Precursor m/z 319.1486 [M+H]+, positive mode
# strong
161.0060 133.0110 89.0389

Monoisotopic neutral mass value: 318.1402. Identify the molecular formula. C17H22N2O2S. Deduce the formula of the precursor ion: C17H23N2O2S+. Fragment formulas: 161.0060 C9H5OS+, 133.0110 C8H5S+. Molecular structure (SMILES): CC1CN(C(=O)c2csc3ccccc23)CC(C)N1CCO. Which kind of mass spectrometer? Bruker timsTOF Pro 2. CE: 60 eV. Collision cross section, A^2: 176.4.
